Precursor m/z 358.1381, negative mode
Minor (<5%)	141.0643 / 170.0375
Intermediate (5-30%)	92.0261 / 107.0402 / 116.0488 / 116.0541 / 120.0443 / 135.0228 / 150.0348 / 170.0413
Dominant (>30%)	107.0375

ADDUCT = [M-H]-
FORMULA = C16H20F3N3O3
SMILES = O=C(CNc1cccc(OCC(F)(F)F)c1)NCC(=O)N1CCCC1
INSTRUMENT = Bruker timsTOF Pro 2
COLLISION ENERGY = 60 eV
CCS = 190.0
